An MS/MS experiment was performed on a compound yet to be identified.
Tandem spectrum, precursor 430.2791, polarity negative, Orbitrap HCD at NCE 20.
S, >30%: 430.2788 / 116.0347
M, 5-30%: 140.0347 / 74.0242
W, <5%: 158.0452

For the [M-H]- case the neutral comes to 430.2791 + 1.0073 = 431.2864 Da.
Formula: C22H41NO7, -4.5 ppm, RDBE 3 (one of 16 candidates at 5 ppm).
Peak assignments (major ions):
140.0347 C6H6NO3-, loss of C16H34O4
116.0347 C4H6NO3-, loss of C18H34O4
74.0242 C2H4NO2-, loss of C20H36O5; glycinate
NP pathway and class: Fatty acids / Sphingolipids / Sphingoid bases
Genus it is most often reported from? Aspergillus
Best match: Sphingofungin D (C22H41NO7), SMILES CCCCCCC(O)CCCCCCC=CC(O)C(O)C(O)C(NC(C)=O)C(=O)O
